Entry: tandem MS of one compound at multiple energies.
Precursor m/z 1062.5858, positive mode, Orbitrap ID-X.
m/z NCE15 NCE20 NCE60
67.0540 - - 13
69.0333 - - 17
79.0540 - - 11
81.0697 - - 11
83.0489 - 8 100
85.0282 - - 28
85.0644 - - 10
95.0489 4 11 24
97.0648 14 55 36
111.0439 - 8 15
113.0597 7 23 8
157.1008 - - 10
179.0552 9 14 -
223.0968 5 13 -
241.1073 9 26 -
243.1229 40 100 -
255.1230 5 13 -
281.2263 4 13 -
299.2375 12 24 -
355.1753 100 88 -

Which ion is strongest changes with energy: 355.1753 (C18H27O7+) at the low end, 83.0489 (C5H7O+) at the high end.
1. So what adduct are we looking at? [M+NH4]+
2. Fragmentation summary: 355.1753 C18H27O7+, 255.1230 C13H19O5+, 243.1229 C12H19O5+, 241.1073 C12H17O5+, 223.0968 C12H15O4+, 179.0552 C6H11O6+, 113.0597 C6H9O2+, 111.0439 C6H7O2+
3. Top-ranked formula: C52H84O21
4. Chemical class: Steroids and steroid derivatives / Steroidal glycosides
5. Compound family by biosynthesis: Terpenoids / Steroids / Pregnane steroids
6. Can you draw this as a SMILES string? CC=C(C)C(=O)OC1C(C)OC(OC2C(C)OC(OC3CCC4(C)C(=CCC5C4CCC4(C)C(C(C)OC6OC(COC7OC(CO)C(O)C(O)C7O)C(O)C(O)C6O)CCC54O)C3)CC2OC)C(O)C1OC
